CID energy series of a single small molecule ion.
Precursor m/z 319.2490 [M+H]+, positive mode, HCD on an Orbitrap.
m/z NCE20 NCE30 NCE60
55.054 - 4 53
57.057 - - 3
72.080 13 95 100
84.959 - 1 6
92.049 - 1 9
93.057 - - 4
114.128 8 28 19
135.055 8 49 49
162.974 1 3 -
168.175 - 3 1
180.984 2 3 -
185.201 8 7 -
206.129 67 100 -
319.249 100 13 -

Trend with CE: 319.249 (C18H31N4O+) dominant early, 72.080 (C4H10N+) dominant late.
1. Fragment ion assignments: 206.129 C11H16N3O+, 135.055 C7H7N2O+, 114.128 C7H16N+, 72.080 C4H10N+, 55.054 C4H7+
2. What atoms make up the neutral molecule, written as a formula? C18H30N4O
3. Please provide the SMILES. CC1CC(C)CN(C(C)(C)CNC(=O)NCc2cccnc2)C1
